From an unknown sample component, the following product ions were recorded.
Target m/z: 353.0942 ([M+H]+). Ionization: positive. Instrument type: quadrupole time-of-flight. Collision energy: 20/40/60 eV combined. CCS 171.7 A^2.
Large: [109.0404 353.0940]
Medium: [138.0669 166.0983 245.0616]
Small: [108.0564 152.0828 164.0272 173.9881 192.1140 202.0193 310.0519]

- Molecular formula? C16H18Cl2N4O
- Molecular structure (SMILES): Cc1cc(C(=O)N2CCCN(c3ccc(Cl)c(Cl)c3)CC2)n[nH]1
